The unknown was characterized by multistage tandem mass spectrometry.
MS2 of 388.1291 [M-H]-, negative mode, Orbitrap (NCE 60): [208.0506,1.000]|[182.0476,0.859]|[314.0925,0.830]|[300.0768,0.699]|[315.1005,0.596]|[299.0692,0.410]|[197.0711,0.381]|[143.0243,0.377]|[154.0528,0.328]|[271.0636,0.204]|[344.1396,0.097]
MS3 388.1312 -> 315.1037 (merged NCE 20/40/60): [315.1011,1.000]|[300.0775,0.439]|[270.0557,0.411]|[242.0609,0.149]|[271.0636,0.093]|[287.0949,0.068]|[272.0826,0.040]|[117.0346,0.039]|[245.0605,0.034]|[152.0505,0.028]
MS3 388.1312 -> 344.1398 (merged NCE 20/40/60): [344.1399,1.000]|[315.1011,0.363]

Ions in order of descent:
C22H18N3O4- -(CO2)-> C21H18N3O2-
Formula	C22H19N3O4
Smiles	CCOc1ccc(-c2[nH]nc3nc(-c4cccc(OC)c4)cc(C(=O)O)c23)cc1
